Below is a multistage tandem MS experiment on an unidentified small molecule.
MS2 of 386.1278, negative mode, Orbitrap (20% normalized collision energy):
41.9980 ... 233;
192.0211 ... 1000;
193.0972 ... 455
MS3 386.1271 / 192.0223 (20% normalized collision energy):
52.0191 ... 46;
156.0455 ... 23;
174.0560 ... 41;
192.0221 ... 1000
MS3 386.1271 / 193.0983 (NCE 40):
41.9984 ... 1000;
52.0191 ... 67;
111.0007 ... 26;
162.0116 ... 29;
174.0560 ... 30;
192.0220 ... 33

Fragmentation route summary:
C20H21ClN3O3-, minus C10H14N2O2 gives C10H7ClNO-
C20H21ClN3O3-, minus C10H8ClNO gives C10H13N2O2-
- Which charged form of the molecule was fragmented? [M-H]-
- Neutral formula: C20H22ClN3O3
- Enter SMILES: O=C(NC1CC(=O)N(c2ccc(Cl)cc2)C1)N(CCO)Cc1ccccc1
